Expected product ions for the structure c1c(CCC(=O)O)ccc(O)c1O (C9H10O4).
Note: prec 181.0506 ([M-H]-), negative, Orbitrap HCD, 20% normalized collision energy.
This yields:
59.0135   452 "C2H3O2-" | 109.0293   129 "C6H5O2-" | 109.0657   90 "C7H9O-" | 119.0500   87 "C8H7O-" | 121.0293   132 "C7H5O2-" | 137.0243   76 | 137.0606   1000 "C8H9O2-" | 181.0505   994 "C9H9O4-"
